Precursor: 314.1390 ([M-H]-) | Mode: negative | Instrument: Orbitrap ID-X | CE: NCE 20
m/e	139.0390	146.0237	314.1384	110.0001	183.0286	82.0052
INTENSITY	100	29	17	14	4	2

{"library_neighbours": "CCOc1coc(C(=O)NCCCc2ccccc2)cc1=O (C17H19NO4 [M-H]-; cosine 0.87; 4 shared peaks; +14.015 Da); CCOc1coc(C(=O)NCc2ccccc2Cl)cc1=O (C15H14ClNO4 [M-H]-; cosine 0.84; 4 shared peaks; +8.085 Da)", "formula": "C18H21NO4", "smiles": "CCCCc1ccc(NC(=O)c2cc(=O)c(OCC)co2)cc1"}
